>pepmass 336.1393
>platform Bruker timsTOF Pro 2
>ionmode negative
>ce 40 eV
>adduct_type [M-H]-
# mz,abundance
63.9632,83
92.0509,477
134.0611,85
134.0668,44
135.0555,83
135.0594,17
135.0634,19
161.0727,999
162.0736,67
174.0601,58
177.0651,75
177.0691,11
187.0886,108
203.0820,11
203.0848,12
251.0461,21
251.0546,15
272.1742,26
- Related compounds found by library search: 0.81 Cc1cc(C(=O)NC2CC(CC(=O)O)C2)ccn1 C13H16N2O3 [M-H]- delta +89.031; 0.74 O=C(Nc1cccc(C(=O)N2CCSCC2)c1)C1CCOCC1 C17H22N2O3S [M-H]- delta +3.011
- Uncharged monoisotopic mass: 337.1460
- Formula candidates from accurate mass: C16H23N3O3S (+1.7 ppm), C13H24FN3O4S (-1.7 ppm), C14H28NO4PS (-3.2 ppm); 47 CHNOPSFCl formulas within 10 ppm
- Formula: C16H23N3O3S
- Annotated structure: Cc1ccc(C(=O)NC2CS(=O)(=O)CC2N2CCCCC2)cn1
